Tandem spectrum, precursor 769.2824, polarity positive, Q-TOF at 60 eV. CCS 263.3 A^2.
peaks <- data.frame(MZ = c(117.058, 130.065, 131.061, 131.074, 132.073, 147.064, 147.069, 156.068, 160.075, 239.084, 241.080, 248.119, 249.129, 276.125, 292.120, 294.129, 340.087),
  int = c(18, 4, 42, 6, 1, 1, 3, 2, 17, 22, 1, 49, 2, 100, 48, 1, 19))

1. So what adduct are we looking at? [2M+H]+
2. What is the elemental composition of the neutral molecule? C18H20N6O2S
3. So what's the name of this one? N,N-dimethyl-1-[(1-phenyl-1H-1,2,3,4-tetrazol-5-yl)methyl]-2,3-dihydro-1H-indole-5-sulfonamide
4. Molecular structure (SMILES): CN(C)S(=O)(=O)c1ccc2c(c1)CCN2Cc1nnnn1-c1ccccc1
